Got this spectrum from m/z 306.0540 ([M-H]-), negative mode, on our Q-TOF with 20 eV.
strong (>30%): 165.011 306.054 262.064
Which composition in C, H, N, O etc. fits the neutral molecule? C15H14ClNO4. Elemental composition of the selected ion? C15H13ClNO4-. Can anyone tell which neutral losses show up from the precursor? CO2 (carbon dioxide) to 262.064. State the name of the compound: 1-(6-chloro-2H-chromene-3-carbonyl)pyrrolidine-3-carboxylic acid. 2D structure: Clc1ccc2c(c1)C=C(C(=O)N1CCC(C(=O)O)C1)CO2.
